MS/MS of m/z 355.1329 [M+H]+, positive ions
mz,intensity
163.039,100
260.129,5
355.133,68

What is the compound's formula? C16H22N2O5S
Exam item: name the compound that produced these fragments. N-[(2-methanesulfonamidocyclopentyl)methyl]-2,3-dihydro-1,4-benzodioxine-5-carboxamide
Proposed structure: CS(=O)(=O)NC1CCCC1CNC(=O)c1cccc2c1OCCO2
MS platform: Bruker timsTOF Pro 2
Which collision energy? 20 eV
CCS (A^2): 179.6
